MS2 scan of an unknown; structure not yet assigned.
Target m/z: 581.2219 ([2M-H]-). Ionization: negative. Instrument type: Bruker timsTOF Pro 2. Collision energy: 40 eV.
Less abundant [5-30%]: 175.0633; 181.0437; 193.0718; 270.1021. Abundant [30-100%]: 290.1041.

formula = C13H14FN5O2
smiles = O=C(NCC1CCC(c2ncn[nH]2)O1)c1ccncc1F
name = 3-fluoro-N-{[(2R,5S)-5-(1H-1,2,4-triazol-5-yl)oxolan-2-yl]methyl}pyridine-4-carboxamide
